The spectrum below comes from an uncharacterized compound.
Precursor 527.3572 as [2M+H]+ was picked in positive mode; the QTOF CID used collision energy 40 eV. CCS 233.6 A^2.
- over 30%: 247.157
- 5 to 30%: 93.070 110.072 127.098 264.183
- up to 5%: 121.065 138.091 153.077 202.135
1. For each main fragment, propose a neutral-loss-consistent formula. 264.183 C13H22N5O+, 247.157 C13H19N4O+, 127.098 C5H11N4+, 121.065 C8H9O+, 110.072 C5H8N3+, 93.070 C7H9+
2. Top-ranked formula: C13H21N5O
3. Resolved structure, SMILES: CCn1ncc(CNC(=O)C2CC3CC(N)C3C2)n1
